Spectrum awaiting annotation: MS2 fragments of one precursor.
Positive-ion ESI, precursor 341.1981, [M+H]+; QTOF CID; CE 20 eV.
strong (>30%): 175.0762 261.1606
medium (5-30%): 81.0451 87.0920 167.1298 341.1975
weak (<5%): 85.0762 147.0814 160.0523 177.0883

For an [M+H]+ ion, the uncharged species has mass 341.1981 - 1.0073 = 340.1908 Da.
Of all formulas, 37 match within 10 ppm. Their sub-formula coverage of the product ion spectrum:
C14H27F3N4S -0.1 ppm, 100%
C12H24N10S +0.6 ppm, 100%
C16H25FN4O3 -0.7 ppm, 100%
C19H24N4O2 +2.6 ppm, 100%
C14H25ClN8 +5.2 ppm, 100%
Tied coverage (C19H24N4O2 / C12H24N10S). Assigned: C19H24N4O2 | +2.6 ppm | RDBE 10
Proposed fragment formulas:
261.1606 C15H21N2O2+, loss of C4H4N2
175.0762 C11H11O2+, loss of C8H14N4
167.1298 C8H15N4+, loss of C11H10O2
87.0920 C4H11N2+, loss of C15H14N2O2
81.0451 C4H5N2+, loss of C15H20N2O2
Fragment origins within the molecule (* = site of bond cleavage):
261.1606 *N1CCN(C(=O)C2CC2c2ccc(OC)cc2)CC1
175.0762 *C(=O)C1CC1c1ccc(OC)cc1
167.1298 *N1CCN(Cc2cn[nH]c2)CC1
87.0920 *N1CCN(*)CC1
Answer: C19H24N4O2, COc1ccc(C2CC2C(=O)N2CCN(Cc3cn[nH]c3)CC2)cc1
